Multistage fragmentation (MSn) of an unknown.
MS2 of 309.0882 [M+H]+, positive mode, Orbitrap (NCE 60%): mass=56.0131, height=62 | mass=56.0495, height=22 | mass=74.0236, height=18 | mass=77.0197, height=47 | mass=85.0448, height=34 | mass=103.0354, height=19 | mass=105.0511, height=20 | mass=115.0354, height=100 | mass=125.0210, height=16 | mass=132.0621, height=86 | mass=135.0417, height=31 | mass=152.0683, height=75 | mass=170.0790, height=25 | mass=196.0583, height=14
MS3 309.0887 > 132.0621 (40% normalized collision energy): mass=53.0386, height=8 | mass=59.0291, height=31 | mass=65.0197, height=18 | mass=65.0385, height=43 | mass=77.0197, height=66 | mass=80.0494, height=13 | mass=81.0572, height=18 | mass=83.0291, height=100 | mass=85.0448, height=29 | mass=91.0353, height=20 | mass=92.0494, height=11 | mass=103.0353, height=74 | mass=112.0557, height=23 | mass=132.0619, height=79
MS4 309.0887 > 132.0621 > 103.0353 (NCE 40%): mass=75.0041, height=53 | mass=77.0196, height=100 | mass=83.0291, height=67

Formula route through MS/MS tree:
C12H16F3N2O2S+ -(C6H8FNO2S)-> C6H8F2N+ -(CH3N)-> C5H5F2+
Formula	C12H15F3N2O2S
Smiles	Cc1cscc1NC(=O)N1CCC(O)(C(F)(F)F)CC1
